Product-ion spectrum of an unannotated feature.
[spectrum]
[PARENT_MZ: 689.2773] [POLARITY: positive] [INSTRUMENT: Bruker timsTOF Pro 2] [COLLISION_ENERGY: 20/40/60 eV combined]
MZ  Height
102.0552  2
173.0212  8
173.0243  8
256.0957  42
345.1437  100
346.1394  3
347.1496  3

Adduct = [2M+H]+
Formula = C16H19F3N2O3
Smiles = CN(CC(=O)O)C1CCN(C(=O)c2cccc(C(F)(F)F)c2)CC1
